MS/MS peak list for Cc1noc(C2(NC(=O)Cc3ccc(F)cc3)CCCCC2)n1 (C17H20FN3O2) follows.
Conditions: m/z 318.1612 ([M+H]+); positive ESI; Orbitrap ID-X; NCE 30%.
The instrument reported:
81.0696 0.04
98.0961 1.00
109.0446 0.27
154.0659 0.08
165.1020 0.38
182.1286 0.03
234.1287 0.06
